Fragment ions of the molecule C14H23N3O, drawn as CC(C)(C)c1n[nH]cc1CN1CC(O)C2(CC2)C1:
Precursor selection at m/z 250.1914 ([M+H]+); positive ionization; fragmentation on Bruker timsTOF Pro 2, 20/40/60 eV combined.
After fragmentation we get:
Strong (over 30%): 122.084 [C7H10N2+]; 137.108 [C8H13N2+]
Medium (5 to 30%): 95.061; 96.081 [C6H10N+]; 114.092 [C6H12NO+]; 121.076 [C7H9N2+]
Weak (up to 5%): 83.061 [C4H7N2+]; 94.066 [C6H8N+]
